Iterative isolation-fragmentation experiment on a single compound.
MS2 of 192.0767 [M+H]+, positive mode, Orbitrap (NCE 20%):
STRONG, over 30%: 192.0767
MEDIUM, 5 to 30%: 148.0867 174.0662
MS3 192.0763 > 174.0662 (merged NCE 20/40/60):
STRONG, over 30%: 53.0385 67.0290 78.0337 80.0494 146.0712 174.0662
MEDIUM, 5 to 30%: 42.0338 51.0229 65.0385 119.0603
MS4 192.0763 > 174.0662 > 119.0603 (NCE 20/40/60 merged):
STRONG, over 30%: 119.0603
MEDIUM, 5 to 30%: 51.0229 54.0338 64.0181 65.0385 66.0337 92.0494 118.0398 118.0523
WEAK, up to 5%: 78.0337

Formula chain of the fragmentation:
C9H10N3O2+ -(H2O)-> C9H8N3O+ -(C2HNO)-> C7H7N2+
Question: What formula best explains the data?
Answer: C9H9N3O2
Question: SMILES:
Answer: Cc1cc(C)n2nc(C(=O)O)cc2n1
Question: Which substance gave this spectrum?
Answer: 5,7-dimethylpyrazolo[1,5-a]pyrimidine-2-carboxylic acid
